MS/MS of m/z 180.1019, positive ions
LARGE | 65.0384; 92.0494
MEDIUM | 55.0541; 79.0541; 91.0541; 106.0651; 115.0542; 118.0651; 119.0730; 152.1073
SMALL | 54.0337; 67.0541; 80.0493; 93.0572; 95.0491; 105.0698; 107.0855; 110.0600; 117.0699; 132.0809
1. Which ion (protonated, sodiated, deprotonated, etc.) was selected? [M+H]+
2. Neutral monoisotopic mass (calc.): 179.0946
3. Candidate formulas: C10H13NO2 (0.0 ppm), C5H14ClN5 (+4.7 ppm)
4. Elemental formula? C10H13NO2
5. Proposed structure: c1nc(C(=O)O)ccc1CCCC
6. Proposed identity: fusaric acid
7. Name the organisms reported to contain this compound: Fusarium oxysporum, Fusarium fujikuroi, Gibberella nygamai, Gibberella fujikuroi, among others
8. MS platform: Orbitrap ID-X
9. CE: NCE 60%
